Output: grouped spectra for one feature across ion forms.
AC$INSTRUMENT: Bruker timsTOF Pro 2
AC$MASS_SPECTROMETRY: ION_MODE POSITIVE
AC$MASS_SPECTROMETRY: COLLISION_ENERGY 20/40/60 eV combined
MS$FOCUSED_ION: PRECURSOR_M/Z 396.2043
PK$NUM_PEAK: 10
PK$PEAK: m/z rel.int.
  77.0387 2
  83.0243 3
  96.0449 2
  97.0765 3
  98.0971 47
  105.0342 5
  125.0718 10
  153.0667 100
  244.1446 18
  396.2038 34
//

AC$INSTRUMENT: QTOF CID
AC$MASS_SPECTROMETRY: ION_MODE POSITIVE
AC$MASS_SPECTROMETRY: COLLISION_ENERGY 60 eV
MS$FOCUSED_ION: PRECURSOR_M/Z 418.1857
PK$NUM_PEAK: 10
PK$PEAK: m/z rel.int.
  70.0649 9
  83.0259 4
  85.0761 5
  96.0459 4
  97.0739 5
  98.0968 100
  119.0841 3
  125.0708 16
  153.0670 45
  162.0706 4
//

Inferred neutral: 395.1970 from 396.2043 as [M+H]+; 395.1965 from 418.1857 as [M+Na]+
Give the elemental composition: C21H25N5O3. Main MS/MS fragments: from the [M+H]+ precursor, 244.1446 C14H18N3O+, 153.0667 C7H9N2O2+, 125.0718 C6H9N2O+, 105.0342 C7H5O+, 98.0971 C6H12N+. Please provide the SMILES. Cc1noc(CCCC(=O)N2CCCCCC2c2noc(-c3ccccc3)n2)n1. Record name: 4-(3-methyl-1,2,4-oxadiazol-5-yl)-1-[2-(5-phenyl-1,2,4-oxadiazol-3-yl)azepan-1-yl]butan-1-one.
